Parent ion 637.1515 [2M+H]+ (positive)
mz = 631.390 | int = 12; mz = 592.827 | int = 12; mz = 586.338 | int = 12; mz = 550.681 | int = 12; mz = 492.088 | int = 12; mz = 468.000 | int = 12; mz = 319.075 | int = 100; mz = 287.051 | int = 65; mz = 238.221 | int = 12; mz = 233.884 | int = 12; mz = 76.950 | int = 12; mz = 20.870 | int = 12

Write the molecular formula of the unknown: C12H18N2O4S2
Moieties: ester, methoxy, secondary amine, sulfonamide, piperazine, thiophene
Structure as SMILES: COC(=O)c1sccc1S(=O)(=O)N1CCNC(C)C1C
Which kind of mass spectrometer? Bruker timsTOF Pro 2
Which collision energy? 60 eV
CCS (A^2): 234.7
